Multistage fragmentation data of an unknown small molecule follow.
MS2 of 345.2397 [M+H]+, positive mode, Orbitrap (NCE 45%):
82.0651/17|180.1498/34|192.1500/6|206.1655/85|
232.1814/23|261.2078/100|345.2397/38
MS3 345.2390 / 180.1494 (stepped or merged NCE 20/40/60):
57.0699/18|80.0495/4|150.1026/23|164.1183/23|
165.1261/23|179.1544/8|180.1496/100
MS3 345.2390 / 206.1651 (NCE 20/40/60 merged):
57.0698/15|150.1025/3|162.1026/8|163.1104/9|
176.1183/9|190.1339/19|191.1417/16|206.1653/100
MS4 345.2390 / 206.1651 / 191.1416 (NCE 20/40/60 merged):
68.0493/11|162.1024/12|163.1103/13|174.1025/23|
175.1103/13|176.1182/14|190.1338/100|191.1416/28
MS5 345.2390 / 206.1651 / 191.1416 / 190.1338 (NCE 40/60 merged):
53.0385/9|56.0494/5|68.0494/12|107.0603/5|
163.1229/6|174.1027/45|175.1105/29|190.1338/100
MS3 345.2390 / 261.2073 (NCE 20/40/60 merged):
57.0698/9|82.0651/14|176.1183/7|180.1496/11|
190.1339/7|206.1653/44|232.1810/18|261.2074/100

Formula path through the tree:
C18H29N6O+, minus C8H11N3O gives C10H18N3+
C18H29N6O+, minus C6H9N3O gives C12H20N3+, minus CH3 gives C11H17N3+, minus H gives C11H16N3+
C18H29N6O+, minus C3H4N2O gives C15H25N4+
Predicted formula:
C18H28N6O
Q: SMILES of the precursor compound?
CCc1cc(N2CCN(Cc3nnc(C)o3)CC2)nc(C(C)(C)C)n1
